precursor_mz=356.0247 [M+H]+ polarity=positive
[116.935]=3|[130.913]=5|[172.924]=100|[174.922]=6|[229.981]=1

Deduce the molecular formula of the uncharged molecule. C13H14BrN3O4
What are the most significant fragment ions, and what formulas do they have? 172.924 C5H2BrO2+
Any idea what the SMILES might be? o1ccc(C(=O)N2CC(C)OC(c3nnc(C)o3)C2)c1Br
MS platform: Bruker timsTOF Pro 2
Collision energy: 40 eV
CCS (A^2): 164.2
